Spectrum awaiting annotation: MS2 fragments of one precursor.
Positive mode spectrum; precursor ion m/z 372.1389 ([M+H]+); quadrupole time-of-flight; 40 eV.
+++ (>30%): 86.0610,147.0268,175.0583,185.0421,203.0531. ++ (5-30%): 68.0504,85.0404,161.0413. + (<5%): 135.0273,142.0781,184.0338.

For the [M+H]+ case the neutral comes to 372.1389 - 1.0073 = 371.1316 Da.
There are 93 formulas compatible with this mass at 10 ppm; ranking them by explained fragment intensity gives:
C11H17F4N7O3 -3.4 ppm, 100%
C11H17N9O6 +3.9 ppm, 100%
C19H21N3O3S +3.4 ppm, 98%
Tie-break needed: C19H21N3O3S = C11H17N9O6 on fragment coverage. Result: C19H21N3O3S (+3.4 ppm, RDBE 11).
Fragment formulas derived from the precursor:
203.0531 C12H11OS+, loss of C7H11N3O2
185.0421 C12H9S+, loss of C7H13N3O3
175.0583 C11H11S+, loss of C8H11N3O3
161.0413 C10H9S+, loss of C9H13N3O3
147.0268 C9H7S+, loss of C10H15N3O3
135.0273 C8H7S+, loss of C11H15N3O3
86.0610 C4H8NO+, loss of C15H14N2O2S
85.0404 C3H5N2O+, loss of C16H17NO2S
68.0504 C4H6N+, loss of C15H16N2O3S
Assign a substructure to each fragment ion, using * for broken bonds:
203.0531 *C(=O)CCCc1csc2ccccc12
175.0583 *CCCc1csc2ccccc12
161.0413 *CCc1csc2ccccc12
147.0268 *Cc1csc2ccccc12
Solution: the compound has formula C19H21N3O3S and SMILES Cc1nnc(C2CC(O)CN2C(=O)CCCc2csc3ccccc23)o1.
